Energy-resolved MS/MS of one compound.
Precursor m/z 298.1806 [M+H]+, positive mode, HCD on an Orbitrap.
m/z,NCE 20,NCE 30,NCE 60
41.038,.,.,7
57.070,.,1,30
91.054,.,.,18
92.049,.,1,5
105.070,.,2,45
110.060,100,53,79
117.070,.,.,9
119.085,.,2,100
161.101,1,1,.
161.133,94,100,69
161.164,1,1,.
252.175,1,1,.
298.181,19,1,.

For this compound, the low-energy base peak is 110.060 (C6H8NO+) and the high-energy base peak is 119.085 (C9H11+).
Note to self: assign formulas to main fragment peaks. 161.133 C12H17+; 119.085 C9H11+; 110.060 C6H8NO+; 105.070 C8H9+; 91.054 C7H7+; 57.070 C4H9+
Formula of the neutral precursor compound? C19H23NO2
Connectivity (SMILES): c1cccc(COC(=O)C(C)c2ccc(CC(C)C)cc2)n1
Common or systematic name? ibuprofen piconol
